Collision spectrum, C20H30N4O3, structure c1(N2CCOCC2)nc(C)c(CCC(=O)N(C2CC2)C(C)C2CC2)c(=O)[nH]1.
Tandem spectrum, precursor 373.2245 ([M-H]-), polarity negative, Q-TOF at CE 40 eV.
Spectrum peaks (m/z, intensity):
> 30 %: m/z 248.104 [C12H14N3O3-]; 373.224 [C20H29N4O3-]; 304.166 [C16H22N3O3-]; 230.093 [C12H12N3O2-]; 218.094 [C11H12N3O2-]; 355.213 [C20H27N4O2-]
5–30 %: m/z 329.198 [C18H25N4O2-]; 204.078 [C10H10N3O2-]
